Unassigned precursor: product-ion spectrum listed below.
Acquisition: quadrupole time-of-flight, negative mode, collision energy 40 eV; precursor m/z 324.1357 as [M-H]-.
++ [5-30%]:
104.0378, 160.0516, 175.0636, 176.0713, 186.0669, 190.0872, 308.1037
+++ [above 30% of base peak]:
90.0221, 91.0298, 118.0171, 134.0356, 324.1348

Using [M-H]-, the arithmetic 324.1357 + 1.0073 gives 325.1430 Da for M.
Got 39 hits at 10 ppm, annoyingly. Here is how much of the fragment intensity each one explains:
C18H19N3O3 +1.0 ppm, 100%
C15H20FN3O4 -2.5 ppm, 92%
C12H20N7O2P +4.2 ppm, 92%
C11H16FN9O2 +5.8 ppm, 92%
C15H23N3O3S -9.3 ppm, 92%
The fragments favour C18H19N3O3 (+1.0 ppm; RDBE 11).
Reading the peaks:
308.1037 C17H14N3O3-, loss of CH4
134.0356 C6H4N3O-, loss of C12H14O2
118.0171 C6H2N2O-, loss of C12H16NO2
91.0298 C5H3N2-, loss of C13H15NO3
90.0221 C5H2N2-, loss of C13H16NO3
These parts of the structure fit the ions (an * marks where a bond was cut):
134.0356 *N(*)C(=O)c1cc(C#N)c[nH]1
118.0171 *C(=O)c1cc(C#N)c[nH]1
91.0298 *c1cc(C#N)c[nH]1
90.0221 *c1cc(C#N)c[nH]1
Pretty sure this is COc1cc(OC)cc(C2CCN(C(=O)c3cc(C#N)c[nH]3)C2)c1 - formula checks out as C18H19N3O3.
